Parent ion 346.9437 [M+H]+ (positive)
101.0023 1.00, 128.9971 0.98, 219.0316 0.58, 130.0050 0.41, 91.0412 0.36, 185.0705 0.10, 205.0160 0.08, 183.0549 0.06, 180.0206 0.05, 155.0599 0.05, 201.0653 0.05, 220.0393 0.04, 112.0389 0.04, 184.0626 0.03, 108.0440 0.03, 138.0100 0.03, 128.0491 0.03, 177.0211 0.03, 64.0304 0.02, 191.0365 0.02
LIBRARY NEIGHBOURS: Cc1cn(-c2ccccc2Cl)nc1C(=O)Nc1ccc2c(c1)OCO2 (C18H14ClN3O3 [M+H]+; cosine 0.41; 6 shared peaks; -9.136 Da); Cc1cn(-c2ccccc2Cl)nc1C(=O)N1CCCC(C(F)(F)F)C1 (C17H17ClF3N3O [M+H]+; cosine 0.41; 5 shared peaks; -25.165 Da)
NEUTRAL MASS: 345.9370
FORMULA: C11H8ClIN2O
FRAGMENTS: 219.0316 C11H8ClN2O+, 185.0705 C11H9N2O+, 130.0050 C5H5ClNO+, 128.9971 C5H4ClNO+, 91.0412 C6H5N+
RDBE: 8
SMILES: Cc1nc(I)ccc1Oc1ccnc(Cl)c1
INSTRUMENT: Orbitrap ID-X
COLLISION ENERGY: NCE 60%
